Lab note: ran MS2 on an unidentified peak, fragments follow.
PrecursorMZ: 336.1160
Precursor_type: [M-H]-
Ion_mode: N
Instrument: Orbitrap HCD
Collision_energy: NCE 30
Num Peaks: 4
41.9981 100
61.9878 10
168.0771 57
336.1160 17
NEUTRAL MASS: 337.1238
FORMULA: C16H17F2N3O3
SMILES: O=C(CCc1cccc(F)c1F)N1CCCC(c2n[nH]c(=O)o2)C1
